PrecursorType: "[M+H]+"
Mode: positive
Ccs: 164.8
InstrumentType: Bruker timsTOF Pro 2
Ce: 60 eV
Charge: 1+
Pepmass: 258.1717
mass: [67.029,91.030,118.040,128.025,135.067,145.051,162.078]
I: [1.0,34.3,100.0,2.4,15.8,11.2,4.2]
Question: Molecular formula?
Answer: C14H19N5
Question: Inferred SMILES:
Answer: c12ncnc(NC3CCC(C)CC3)c1ccc(N)n2
Question: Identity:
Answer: N4-(4-methylcyclohexyl)pyrido[2,3-d]pyrimidine-4,7-diamine
